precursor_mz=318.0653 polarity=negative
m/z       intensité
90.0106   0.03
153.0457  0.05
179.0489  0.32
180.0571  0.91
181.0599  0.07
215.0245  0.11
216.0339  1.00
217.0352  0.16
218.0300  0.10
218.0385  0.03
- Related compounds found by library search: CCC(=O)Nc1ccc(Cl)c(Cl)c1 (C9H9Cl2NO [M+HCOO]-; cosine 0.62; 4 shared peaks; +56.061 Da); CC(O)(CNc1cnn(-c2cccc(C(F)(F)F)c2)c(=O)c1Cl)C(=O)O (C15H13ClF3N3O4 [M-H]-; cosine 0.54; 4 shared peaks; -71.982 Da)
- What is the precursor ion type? [M-H]-
- What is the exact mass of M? 319.0724
- Formulas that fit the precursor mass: C12H17NO7S (0.0 ppm), C15H14ClN3O3 (+0.7 ppm), C13H13N5O3S (-4.2 ppm); 67 CHNOPSFCl formulas within 10 ppm
- Formula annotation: C15H14ClN3O3
- For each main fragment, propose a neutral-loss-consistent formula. 216.0339 C11H7ClN3-, 180.0571 C11H6N3-, 153.0457 C10H5N2-
- Structural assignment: C(C)(O)(CNc1c(C#N)cnc2c(Cl)cc(C)cc12)C(=O)O
- MS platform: Bruker timsTOF Pro 2
- CE: 60 eV
- CCS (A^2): 172.4
